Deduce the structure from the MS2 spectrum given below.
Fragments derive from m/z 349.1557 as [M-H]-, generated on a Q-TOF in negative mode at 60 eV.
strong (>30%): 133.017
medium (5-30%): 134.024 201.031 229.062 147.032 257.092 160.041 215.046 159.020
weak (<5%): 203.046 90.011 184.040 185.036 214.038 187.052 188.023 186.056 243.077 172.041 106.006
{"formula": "C21H22N2O3", "smiles": "O=C(c1ccc2oc(=O)[nH]c2c1)N(Cc1ccccc1)C1CCCCC1"}
